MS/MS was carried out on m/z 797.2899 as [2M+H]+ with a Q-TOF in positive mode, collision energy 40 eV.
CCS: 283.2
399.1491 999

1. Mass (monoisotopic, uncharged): 398.1413
2. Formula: C20H22N4O3S
